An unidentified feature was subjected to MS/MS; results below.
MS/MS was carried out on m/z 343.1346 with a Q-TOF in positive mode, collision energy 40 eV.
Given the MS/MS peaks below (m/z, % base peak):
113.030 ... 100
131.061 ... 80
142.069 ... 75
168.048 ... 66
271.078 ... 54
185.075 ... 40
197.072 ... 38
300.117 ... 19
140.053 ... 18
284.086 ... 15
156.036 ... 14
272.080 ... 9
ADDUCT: [M+H]+
FORMULA: C16H18N6OS
SMILES: CCCc1nc(C)c(C(=O)NCc2ccc(-c3nnn[nH]3)cc2)s1
